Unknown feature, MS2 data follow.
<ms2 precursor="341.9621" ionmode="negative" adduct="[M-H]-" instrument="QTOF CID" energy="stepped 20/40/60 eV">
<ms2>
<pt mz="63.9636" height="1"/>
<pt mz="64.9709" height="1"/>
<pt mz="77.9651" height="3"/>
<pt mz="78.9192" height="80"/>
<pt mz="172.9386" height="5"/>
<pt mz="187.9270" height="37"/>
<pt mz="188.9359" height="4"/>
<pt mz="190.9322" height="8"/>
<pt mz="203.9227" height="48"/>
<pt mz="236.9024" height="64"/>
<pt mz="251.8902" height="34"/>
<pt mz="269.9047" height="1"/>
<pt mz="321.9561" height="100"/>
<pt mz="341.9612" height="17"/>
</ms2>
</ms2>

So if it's [M-H]-, the molecule itself is 341.9621 + 1.0073 = 342.9694 Da.
The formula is C10H12BrF2NO3S (+1.3 ppm, RDBE 4).
Product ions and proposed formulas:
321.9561 C10H10BrFNO3S-, loss of hydrogen fluoride (FH)
236.9024 C6H3BrFO2S-, loss of C4H8FNO
190.9322 C6H2BrF2-, loss of C4H9NO3S
78.9192 Br-, loss of C10H11F2NO3S; bromide
The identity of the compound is CCC(CO)NS(=O)(=O)c1ccc(F)c(Br)c1F, formula C10H12BrF2NO3S.
